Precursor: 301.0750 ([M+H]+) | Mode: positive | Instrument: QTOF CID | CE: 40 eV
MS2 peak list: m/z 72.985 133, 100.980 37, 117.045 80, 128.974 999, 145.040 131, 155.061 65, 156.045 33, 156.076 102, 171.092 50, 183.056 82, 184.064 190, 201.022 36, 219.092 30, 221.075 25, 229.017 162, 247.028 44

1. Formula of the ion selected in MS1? C16H14ClN2O2+
2. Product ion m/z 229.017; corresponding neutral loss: C4H8O
3. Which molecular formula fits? C16H13ClN2O2
4. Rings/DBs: 11
5. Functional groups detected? amide; nitrile; benzene ring; furan; aryl chloride
6. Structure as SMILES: N#Cc1ccccc1N(C(=O)c1ccc(Cl)o1)C1CCC1
